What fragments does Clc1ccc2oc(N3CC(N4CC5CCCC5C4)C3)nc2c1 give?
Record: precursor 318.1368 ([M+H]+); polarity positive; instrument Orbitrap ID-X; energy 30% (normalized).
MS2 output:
(124.1118,100)  (318.1363,27)  (150.1275,19)  (181.0162,16)  (207.0319,12)  (138.1275,11)  (136.1119,4)  (209.0475,4)
